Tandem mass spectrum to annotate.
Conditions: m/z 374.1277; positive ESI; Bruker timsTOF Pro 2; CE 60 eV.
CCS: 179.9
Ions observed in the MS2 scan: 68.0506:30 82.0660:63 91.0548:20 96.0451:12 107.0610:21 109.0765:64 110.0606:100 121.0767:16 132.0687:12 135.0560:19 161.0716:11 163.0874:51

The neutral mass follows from [M+H]+ as 374.1277 - 1.0073 = 373.1204 Da.
103 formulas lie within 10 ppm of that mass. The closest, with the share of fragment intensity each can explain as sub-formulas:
C17H19N5O3S -1.2 ppm, 100%
C14H17F2N5O5 +1.7 ppm, 100%
C15H13F2N9O -1.8 ppm, 100%
C25H15N3O -2.9 ppm, 100%
C19H20ClN3O3 +3.0 ppm, 100%
The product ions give C19H20ClN3O3 and C25H15N3O the same support; formula: C19H20ClN3O3 (+3.0 ppm, RDBE 11).
Major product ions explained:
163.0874 C9H11N2O+, loss of C10H10ClNO2
110.0606 C6H8NO+, loss of C13H13ClN2O2
109.0765 C6H9N2+, loss of C13H12ClNO3
82.0660 C5H8N+, loss of C14H13ClN2O3
68.0506 C4H6N+, loss of C15H15ClN2O3
Matched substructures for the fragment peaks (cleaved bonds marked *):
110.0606 *CCN1CC(*)CC1=O
109.0765 *N(C)c1cccnc1
What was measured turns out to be CN(C(=O)C1CC(=O)N(CCOc2ccccc2Cl)C1)c1cccnc1, i.e. C19H20ClN3O3.
